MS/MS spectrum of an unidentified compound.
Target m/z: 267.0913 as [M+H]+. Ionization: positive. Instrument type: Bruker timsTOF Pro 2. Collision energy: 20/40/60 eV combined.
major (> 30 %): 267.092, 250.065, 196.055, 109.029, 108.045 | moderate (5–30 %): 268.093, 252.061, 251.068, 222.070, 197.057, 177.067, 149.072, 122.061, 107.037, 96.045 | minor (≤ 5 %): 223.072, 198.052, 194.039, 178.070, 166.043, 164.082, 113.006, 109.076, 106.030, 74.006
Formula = C11H14N4O2S
Smiles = Cc1occc1-c1nnc(SC(C)C(N)=O)n1C
